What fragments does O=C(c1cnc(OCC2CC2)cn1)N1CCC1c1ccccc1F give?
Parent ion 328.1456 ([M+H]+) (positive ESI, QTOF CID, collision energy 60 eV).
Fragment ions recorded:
SMALL [≤ 5 %]: 89.0391 [C7H5+], 68.0137
MEDIUM [5–30 %]: 123.0193 [C5H3N2O2+], 83.0298
LARGE [> 30 %]: 115.0545 [C9H7+], 133.0452 [C9H6F+], 109.0455 [C7H6F+], 95.0244 [C4H3N2O+], 135.0609 [C9H8F+]
